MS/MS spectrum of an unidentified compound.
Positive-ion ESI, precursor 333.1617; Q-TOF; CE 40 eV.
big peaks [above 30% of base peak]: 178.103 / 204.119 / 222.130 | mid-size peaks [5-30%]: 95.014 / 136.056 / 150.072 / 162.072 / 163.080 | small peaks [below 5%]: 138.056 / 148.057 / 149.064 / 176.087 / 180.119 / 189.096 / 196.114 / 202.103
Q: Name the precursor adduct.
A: [M+H]+
Q: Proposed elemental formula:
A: C18H21FN2O3
Q: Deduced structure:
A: CC(NC(=O)c1ccco1)c1cc(F)ccc1N1CCC(O)CC1
